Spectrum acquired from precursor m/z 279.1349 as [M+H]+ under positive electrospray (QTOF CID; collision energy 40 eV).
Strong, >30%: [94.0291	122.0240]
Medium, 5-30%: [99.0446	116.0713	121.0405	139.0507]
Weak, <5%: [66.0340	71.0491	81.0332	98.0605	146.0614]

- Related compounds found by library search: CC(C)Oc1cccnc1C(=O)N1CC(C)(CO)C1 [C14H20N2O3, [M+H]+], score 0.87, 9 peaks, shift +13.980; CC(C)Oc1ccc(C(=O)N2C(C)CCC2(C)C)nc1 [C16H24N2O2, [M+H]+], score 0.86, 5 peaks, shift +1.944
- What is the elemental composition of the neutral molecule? C14H18N2O4
- Fragment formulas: 122.0240 C6H4NO2+, 121.0405 C6H5N2O+, 94.0291 C5H4NO+
- Identify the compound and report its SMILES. CC(C)Oc1cccnc1C(=O)NC1CC(C(=O)O)C1
